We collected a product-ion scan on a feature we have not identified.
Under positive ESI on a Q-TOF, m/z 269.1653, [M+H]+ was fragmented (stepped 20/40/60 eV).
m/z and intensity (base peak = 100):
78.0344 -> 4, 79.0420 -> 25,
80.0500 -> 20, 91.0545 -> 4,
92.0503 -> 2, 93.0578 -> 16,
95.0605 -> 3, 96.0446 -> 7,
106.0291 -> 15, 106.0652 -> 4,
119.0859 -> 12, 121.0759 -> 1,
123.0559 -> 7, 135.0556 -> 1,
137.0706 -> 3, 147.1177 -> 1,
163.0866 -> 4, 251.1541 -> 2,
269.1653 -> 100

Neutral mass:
268.1576
Parent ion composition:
C17H21N2O+
List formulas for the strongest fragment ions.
106.0291 C6H4NO+, 80.0500 C5H6N+, 79.0420 C5H5N+
Formula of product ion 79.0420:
C5H5N+
If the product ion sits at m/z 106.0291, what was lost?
C11H17N
Give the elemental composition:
C17H20N2O
Calculate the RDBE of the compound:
9
Which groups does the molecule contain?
amide; benzene ring; pyridine
Candidate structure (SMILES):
Cc1ccc(CCCNC(=O)c2ccncc2)c(C)c1
What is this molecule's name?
N-[3-(2,4-dimethylphenyl)propyl]pyridine-4-carboxamide
